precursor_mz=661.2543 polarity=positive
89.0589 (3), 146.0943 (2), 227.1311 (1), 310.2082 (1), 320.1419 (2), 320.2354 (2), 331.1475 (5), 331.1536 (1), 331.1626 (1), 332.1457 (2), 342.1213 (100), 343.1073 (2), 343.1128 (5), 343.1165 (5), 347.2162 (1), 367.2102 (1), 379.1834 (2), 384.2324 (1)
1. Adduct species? [2M+Na]+
2. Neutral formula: C19H17N3O2
3. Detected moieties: amide, benzene ring, pyrrolidine
4. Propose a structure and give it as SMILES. O=C(c1n[nH]c(=O)c2ccccc12)N1CCC(c2ccccc2)C1
5. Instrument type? Bruker timsTOF Pro 2
6. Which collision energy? 20 eV
7. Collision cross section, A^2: 259.7
